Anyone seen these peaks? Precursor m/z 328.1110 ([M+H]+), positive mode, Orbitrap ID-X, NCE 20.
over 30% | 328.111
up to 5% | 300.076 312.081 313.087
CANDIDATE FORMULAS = C9H21N5O4S2 (+0.7 ppm), C17H17N3O2S (-1.3 ppm), C9H19ClFN7OS (-2.2 ppm), C18H18NO3P (+4.0 ppm); 30 CHNOPSFCl formulas within 5 ppm
FORMULA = C17H17N3O2S
GROUPS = methoxy, thioether, benzene ring
SMILES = S(C)c1nnc(-c2ccc(OC)c(OC)c2)n1-c1ccccc1
